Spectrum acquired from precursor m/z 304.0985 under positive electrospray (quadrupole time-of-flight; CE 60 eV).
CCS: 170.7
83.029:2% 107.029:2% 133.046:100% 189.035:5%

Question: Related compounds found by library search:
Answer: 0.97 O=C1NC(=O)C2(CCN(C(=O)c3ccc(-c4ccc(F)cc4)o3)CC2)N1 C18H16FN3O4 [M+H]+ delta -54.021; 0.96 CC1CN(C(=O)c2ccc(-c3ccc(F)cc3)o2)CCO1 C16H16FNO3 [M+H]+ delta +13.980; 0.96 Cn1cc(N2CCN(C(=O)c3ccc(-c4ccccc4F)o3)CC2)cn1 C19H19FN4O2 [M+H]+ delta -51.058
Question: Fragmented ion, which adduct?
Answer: [M+H]+
Question: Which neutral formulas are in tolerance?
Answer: C16H14FNO4 (+1.8 ppm), C13H15F2NO5 (-2.0 ppm), C12H13N7OS (+3.3 ppm), C8H19ClFN5O2S (-6.5 ppm), C9H23ClN3O2PS (-8.2 ppm); 52 CHNOPSFCl formulas within 10 ppm
Question: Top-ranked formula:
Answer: C16H14FNO4
Question: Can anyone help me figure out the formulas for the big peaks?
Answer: 189.035 C11H6FO2+, 133.046 C9H6F+
Question: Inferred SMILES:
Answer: O=C(NCC1(C(=O)O)CC1)c1ccc(-c2ccc(F)cc2)o1
Question: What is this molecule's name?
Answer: 1-({[5-(4-fluorophenyl)furan-2-yl]formamido}methyl)cyclopropane-1-carboxylic acid
